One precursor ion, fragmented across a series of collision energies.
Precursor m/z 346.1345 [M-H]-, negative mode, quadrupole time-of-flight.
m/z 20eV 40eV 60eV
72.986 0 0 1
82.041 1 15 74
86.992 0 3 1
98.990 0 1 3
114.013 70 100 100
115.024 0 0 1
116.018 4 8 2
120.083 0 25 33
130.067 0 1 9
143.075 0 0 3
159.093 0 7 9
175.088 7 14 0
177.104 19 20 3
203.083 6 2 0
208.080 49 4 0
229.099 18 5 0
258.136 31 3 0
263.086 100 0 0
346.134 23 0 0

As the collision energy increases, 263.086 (C13H15N2O2S-) gives way to 114.013 (C3H4N3S-) as the dominant ion.
{"formula": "C16H21N5O2S", "smiles": "Cc1cccc(C)c1NC(=O)CNC(=O)C(C)Sc1nncn1C"}
